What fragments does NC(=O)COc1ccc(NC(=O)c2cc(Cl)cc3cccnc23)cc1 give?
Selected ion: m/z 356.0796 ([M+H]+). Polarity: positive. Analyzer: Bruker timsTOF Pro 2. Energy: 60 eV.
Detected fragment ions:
+++ [> 30 %]: 162.0111 127.0420
++ [5–30 %]: 190.0061 126.0344 251.0368 154.0403
+ [≤ 5 %]: 217.0751 216.0684 281.0473 252.0441 134.9996 253.0389 99.0232
Collision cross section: 190.0
